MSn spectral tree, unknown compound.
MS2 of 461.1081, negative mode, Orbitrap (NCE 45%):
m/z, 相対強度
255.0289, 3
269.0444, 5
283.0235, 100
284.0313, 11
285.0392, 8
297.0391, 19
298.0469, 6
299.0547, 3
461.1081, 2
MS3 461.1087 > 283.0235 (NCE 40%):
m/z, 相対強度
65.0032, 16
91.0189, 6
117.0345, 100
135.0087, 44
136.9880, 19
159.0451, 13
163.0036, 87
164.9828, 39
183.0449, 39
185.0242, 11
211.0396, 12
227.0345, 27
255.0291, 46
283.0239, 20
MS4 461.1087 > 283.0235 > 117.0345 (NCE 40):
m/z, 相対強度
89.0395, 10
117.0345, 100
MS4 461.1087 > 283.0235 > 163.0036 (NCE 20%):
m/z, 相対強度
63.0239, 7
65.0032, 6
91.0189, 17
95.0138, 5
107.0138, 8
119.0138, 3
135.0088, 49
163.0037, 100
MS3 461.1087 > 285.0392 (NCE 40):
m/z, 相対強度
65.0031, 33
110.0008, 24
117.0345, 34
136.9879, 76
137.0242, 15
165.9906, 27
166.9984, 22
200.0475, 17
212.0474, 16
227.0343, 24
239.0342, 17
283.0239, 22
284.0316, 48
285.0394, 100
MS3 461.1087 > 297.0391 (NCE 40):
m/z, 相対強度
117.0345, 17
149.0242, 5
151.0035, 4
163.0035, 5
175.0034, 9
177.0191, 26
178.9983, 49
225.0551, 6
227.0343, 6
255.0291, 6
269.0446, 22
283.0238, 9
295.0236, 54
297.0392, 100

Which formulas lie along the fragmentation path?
C22H21O11- -(C7H14O5)-> C15H7O6-
C22H21O11- -(C7H12O5)-> C15H9O6-
C22H21O11- -(C6H12O5)-> C16H9O6-
Question: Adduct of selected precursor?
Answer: [M-H]-
Question: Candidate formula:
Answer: C22H22O11
Question: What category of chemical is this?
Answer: Phenylpropanoids and polyketides > Flavonoids > Flavonoid glycosides
Question: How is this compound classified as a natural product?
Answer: Shikimates and Phenylpropanoids; Flavonoids; Flavones
Question: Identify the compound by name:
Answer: Homoplantaginin
Question: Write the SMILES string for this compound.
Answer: COc1c(OC2OC(CO)C(O)C(O)C2O)cc2oc(-c3ccc(O)cc3)cc(=O)c2c1O
Question: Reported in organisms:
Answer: Salvia rosmarinus, Scutellaria albida, among others
